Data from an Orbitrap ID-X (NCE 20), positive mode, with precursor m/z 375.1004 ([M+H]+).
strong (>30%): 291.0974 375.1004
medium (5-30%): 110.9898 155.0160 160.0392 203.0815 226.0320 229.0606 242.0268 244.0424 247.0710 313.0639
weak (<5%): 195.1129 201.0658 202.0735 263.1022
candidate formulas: C16H20FO7P (+0.1 ppm), C19H11FN6O2 (+1.0 ppm), C18H18N2O5S (-1.4 ppm), C19H19FN2OS2 (+2.2 ppm), C26H14O3 (-3.1 ppm); 75 CHNOPSFCl formulas within 5 ppm
formula: C18H18N2O5S
fragments: 313.0639 C16H13N2O3S+, 291.0974 C14H15N2O5+, 229.0606 C12H9N2O3+
smiles: O=C(C1=C(O)C(=O)N(CCOCCO)C1c1ccccn1)c1cccs1
